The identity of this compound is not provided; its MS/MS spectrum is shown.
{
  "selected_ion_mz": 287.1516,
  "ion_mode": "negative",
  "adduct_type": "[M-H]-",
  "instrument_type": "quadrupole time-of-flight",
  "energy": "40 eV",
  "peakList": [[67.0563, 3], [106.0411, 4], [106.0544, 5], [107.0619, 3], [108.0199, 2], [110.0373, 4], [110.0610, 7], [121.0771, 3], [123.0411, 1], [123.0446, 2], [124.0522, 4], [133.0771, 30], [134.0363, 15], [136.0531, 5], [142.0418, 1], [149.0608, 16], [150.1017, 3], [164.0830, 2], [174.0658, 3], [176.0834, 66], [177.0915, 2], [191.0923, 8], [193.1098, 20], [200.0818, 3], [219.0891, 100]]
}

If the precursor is [M-H]-, then M = 287.1516 + 1.0073 = 288.1589 Da.
With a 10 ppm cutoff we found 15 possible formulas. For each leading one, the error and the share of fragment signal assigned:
C15H20N4O2 +0.9 ppm, 99%
C8H20N10S -1.5 ppm, 90%
C10H21ClN8 +3.8 ppm, 94%
C13H25N2O3P -4.9 ppm, 94%
C8H17FN10O +6.2 ppm, 100%
Coverage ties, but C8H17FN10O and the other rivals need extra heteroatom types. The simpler C15H20N4O2 is right (+0.9 ppm; RDBE 8).
Explaining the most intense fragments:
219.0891 C10H11N4O2-, loss of C5H8
193.1098 C9H13N4O-, loss of C6H6O
191.0923 C9H11N4O-, loss of C6H8O
176.0834 C9H10N3O-, loss of C6H9NO
136.0531 C6H6N3O-, loss of C9H13NO
134.0363 C6H4N3O-, loss of C9H15NO
133.0771 C8H9N2-, loss of C7H10N2O2
110.0610 C6H8NO-, loss of C9H11N3O
106.0544 C6H6N2-, loss of C9H13N2O2
Matched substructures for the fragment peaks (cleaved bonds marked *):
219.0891 *C(=O)N1CCCCC1c1[nH]ncc1C(N)=O
193.1098 *N1CCCCC1c1[nH]ncc1C(N)=O
191.0923 *N1CCCCC1c1[nH]ncc1C(N)=O
136.0531 *CC(*)c1[nH]ncc1C(N)=O
Taken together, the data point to 5-[1-(4-methylpent-2-ynoyl)piperidin-2-yl]-1H-pyrazole-4-carboxamide (C15H20N4O2; CC(C)C#CC(=O)N1CCCCC1c1[nH]ncc1C(N)=O).
